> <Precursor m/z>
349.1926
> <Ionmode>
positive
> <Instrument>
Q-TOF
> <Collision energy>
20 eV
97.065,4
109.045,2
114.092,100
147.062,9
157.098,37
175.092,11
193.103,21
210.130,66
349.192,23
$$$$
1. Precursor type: [M+H]+
2. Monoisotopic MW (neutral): 348.1849
3. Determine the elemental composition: C19H25FN2O3
4. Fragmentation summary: 210.130 C12H17FNO+; 193.103 C12H14FO+; 175.092 C12H12F+; 157.098 C7H13N2O2+; 147.062 C10H8F+; 114.092 C6H12NO+; 97.065 C6H9O+
5. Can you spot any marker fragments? 109.045 = fluorobenzyl
6. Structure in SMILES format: O=C(NC1CC2CCC1O2)NC1(Cc2ccc(F)cc2)CCOCC1
